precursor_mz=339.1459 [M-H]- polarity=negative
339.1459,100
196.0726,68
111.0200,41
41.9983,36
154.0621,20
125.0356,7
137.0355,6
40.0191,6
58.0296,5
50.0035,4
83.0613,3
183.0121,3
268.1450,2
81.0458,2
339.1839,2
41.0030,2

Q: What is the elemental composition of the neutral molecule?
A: C18H20N4O3
Q: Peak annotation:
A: 196.0726 C8H10N3O3-, 154.0621 C6H8N3O2-, 137.0355 C6H5N2O2-, 125.0356 C5H5N2O2-, 111.0200 C4H3N2O2-, 58.0296 C2H4NO-, 41.9983 CNO-, 40.0191 C2H2N-
Q: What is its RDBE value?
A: 11
Q: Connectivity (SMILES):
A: Cc1ccc2[nH]cc(CCC(=O)N3CCN4C(=O)NC(=O)C4C3)c2c1
Q: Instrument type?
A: Orbitrap ID-X, MSn scans merged into one pseudo-MS2
Q: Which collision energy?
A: merged NCE 20/40/45/60
